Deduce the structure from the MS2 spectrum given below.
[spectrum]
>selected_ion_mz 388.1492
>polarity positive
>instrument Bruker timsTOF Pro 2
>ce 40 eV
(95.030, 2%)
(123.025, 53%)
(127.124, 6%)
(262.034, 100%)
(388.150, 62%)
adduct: [M+H]+
formula: C20H22FN3O2S
smiles: Cc1cc(NC(=O)c2cccc(F)c2)sc1C(=O)N1CC2CN(C)CC2C1
name: N-{5-[(3aR,6aS)-5-methyl-octahydropyrrolo[3,4-c]pyrrole-2-carbonyl]-4-methylthiophen-2-yl}-3-fluorobenzamide
